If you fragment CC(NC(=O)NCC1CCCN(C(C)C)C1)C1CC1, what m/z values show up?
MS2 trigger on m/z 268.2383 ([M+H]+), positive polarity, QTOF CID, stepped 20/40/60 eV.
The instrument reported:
86.0970 6
96.0813 4
98.0973 8
140.1443 11
141.1034 13
157.1711 10
183.1503 100
268.2387 52
CCS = 171.7
